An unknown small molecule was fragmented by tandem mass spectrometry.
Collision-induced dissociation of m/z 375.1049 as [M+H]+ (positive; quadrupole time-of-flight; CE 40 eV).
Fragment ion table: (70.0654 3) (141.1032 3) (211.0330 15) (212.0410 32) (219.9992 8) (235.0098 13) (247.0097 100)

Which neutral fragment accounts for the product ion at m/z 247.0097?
C6H12N2O
Neutral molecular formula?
C18H19ClN4OS
Candidate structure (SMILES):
n1c(-c2ccc(Cl)cc2)c(CN2CCCC2C(=O)NC)n2ccsc12
